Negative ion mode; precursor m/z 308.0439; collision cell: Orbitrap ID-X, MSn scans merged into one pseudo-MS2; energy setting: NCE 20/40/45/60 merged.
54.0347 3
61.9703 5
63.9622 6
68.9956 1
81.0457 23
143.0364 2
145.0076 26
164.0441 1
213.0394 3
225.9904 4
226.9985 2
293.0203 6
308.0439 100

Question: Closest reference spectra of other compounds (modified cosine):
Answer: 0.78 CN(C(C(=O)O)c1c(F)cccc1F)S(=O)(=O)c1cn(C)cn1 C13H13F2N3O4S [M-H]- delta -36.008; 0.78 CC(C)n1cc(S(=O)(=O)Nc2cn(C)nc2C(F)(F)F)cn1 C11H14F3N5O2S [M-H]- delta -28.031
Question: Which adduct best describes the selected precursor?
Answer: [M-H]-
Question: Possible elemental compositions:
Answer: C9H10F3N5O2S (+1.4 ppm), C12H12FN5S2 (-2.1 ppm), C13H15Cl2F2NO (+4.2 ppm); 30 CHNOPSFCl formulas within 5 ppm
Question: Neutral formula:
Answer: C9H10F3N5O2S
Question: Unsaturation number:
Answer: 6
Question: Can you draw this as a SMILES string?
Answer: Cn1cc(S(=O)(=O)Nc2cn(C)nc2C(F)(F)F)cn1
